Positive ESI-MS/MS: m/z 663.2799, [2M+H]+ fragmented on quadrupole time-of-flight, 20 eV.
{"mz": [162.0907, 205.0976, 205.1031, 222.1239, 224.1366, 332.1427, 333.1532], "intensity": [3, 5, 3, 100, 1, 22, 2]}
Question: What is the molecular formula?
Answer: C17H21N3O2S
Question: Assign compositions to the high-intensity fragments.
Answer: 332.1427 C17H22N3O2S+; 222.1239 C11H16N3O2+; 205.0976 C11H13N2O2+
Question: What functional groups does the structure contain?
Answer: amide, urea, benzene ring, thiophene
Question: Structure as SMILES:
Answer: CC(=O)Nc1cccc(C(C)NC(=O)NC(C)c2cccs2)c1
